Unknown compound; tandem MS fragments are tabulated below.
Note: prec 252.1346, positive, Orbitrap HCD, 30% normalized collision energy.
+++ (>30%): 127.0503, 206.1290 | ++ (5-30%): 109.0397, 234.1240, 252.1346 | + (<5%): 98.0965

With [M+H]+ as the ion type, we get M = 252.1346 - 1.0073 = 251.1273.
Against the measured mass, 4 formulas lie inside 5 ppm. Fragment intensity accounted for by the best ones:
C12H17N3O3 +1.3 ppm, 100%
C10H19F2N3S +2.2 ppm, 2%
C9H18FN3O4 -3.2 ppm, 2%
C7H18ClN7O +4.7 ppm, 2%
C12H17N3O3 accounts for m/z 206.1290 as C11H16N3O+, something the runner-up C10H19F2N3S cannot do.
The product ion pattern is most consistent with C12H17N3O3 (mass error +1.3 ppm, RDBE 6).
Fragment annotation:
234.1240 C12H16N3O2+, loss of water (H2O)
206.1290 C11H16N3O+, loss of formic acid (or H2O + CO) (CH2O2)
109.0397 C5H5N2O+, loss of C7H13NO2
98.0965 C6H12N+, loss of C6H6N2O3
Structure: Cn1cnc(C(=O)N2CCCC(C)(C(=O)O)C2)c1 (C12H17N3O3).
